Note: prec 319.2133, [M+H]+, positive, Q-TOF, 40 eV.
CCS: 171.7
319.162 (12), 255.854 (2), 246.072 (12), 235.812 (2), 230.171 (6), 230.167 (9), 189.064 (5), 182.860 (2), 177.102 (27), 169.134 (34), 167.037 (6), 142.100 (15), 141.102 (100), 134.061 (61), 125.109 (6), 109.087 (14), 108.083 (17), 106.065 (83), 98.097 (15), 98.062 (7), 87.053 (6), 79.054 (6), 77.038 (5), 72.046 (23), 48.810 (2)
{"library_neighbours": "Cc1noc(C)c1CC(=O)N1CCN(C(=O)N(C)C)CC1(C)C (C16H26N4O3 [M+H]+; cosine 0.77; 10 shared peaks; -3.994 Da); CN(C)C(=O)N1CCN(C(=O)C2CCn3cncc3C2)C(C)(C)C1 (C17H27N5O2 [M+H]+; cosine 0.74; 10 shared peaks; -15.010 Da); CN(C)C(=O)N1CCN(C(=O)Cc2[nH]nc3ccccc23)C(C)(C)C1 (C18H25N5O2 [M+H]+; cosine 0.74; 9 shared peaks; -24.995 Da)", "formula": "C17H26N4O2", "fragments": "141.102 C7H13N2O+; 134.061 C8H8NO+; 106.065 C7H8N+", "smiles": "CN(C)C(=O)N1CCN(C(=O)CCc2ccncc2)C(C)(C)C1"}
